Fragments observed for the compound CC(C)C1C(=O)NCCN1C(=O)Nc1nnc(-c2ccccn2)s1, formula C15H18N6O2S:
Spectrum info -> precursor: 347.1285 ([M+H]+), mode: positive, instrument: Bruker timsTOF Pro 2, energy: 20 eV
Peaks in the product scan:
mz,intensity,formula
347.1294,643,C15H19N6O2S+
319.1341,245,C14H19N6OS+
248.0608,31,C10H10N5OS+
205.0185,801,C8H5N4OS+
179.0389,369,C7H7N4S+
169.0971,126,C8H13N2O2+
143.1183,122,C7H15N2O+
141.1028,999,C7H13N2O+
115.1235,546,C6H15N2+
113.0716,22,C5H9N2O+
98.0970,34,C6H12N+
